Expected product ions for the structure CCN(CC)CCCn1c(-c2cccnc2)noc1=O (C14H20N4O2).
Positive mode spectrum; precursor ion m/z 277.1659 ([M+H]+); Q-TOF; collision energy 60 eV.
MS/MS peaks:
intense: 78.035 [C5H4N+]. moderate: 86.098 [C5H12N+] / 105.046 / 118.054 / 120.056 [C6H6N3+] / 132.056 [C7H6N3+]. faint: 91.030 / 93.046 / 103.029 / 118.041 [C6H4N3+] / 131.062.
Ion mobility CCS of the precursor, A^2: 164.2
